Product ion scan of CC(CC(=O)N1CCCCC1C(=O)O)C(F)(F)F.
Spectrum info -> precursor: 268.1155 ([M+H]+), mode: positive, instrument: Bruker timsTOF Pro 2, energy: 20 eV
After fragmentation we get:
# over 30%
84.081 [C5H10N+],130.087 [C6H12NO2+],222.111 [C10H15F3NO+]
# 5 to 30%
139.037 [C5H6F3O+],250.105 [C11H15F3NO2+]
# up to 5%
91.036 [C4H5F2+],268.116 [C11H17F3NO3+]
